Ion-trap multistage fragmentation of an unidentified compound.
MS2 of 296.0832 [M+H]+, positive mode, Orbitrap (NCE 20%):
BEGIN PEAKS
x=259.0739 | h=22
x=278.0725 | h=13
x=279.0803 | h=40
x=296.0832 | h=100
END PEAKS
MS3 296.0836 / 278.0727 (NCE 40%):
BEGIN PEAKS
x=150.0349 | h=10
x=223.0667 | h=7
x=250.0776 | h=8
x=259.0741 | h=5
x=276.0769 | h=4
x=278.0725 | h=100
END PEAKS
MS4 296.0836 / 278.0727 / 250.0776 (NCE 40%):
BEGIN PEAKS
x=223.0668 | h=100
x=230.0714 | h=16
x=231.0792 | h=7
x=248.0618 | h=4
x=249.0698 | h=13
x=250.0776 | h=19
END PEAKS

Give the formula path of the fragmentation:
C16H11FN3O2+, minus H2O gives C16H9FN3O+, minus CO gives C15H9FN3+
Formula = C16H10FN3O2
Smiles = O=Nc1c(-c2c(O)[nH]c3ccc(F)cc23)[nH]c2ccccc12
Name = 5'-fluoroindirubinoxime
